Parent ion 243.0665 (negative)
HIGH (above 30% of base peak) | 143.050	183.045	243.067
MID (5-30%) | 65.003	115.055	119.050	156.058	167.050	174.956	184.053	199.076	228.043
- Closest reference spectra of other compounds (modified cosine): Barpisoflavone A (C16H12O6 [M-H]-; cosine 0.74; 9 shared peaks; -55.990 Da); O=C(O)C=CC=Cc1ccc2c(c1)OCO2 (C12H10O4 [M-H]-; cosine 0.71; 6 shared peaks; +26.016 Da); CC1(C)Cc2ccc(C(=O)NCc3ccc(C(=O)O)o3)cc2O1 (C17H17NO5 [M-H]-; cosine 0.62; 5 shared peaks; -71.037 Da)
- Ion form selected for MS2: [M-H]-
- What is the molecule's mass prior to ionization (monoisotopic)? 244.0736
- So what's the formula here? C14H12O4
- Determine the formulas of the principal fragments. 199.076 C13H11O2-, 183.045 C12H7O2-, 119.050 C8H7O-
- Class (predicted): Kavalactones
- Which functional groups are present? phenol; methoxy; benzene ring
- Please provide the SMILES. COc1cc(C=Cc2ccc(O)cc2)oc(=O)c1
- State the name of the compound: 6-[2-(4-Hydroxyphenyl)ethenyl]-4-methoxypyran-2-one
- MS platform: Orbitrap ID-X, MSn scans merged into one pseudo-MS2
- Which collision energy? NCE 20/30/40/60 merged
